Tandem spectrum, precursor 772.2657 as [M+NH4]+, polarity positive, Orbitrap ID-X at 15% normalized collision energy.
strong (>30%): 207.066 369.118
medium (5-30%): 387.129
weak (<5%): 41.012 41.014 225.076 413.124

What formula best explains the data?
C34H42O19
What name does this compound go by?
3',6-Disinapoylsucrose
Report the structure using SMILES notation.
COc1cc(C=CC(=O)OCC2OC(OC3(CO)OC(CO)C(O)C3OC(=O)C=Cc3cc(OC)c(O)c(OC)c3)C(O)C(O)C2O)cc(OC)c1O
